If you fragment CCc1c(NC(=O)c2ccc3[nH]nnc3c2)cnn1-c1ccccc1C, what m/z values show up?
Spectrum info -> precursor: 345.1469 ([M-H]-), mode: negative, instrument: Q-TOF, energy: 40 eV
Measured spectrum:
89.027 34
90.035 621
117.033 282
118.041 660
145.028 41
161.048 24
315.100 180
318.136 55
345.147 999
CCS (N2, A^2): 194.1
